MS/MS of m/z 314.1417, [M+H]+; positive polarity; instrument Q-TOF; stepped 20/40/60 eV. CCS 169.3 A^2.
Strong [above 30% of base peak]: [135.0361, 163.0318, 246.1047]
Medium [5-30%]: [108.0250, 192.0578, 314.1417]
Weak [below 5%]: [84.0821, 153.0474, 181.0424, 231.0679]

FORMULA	C16H16FN5O
FRAGMENTS	246.1047 C13H13FN3O+, 163.0318 C8H4FN2O+, 135.0361 C7H4FN2+
SMILES	O=C(c1cc(F)cc2[nH]cnc12)N1CCCC(n2ccnc2)C1
NAME	6-fluoro-4-[3-(1H-imidazol-1-yl)piperidine-1-carbonyl]-1H-1,3-benzodiazole
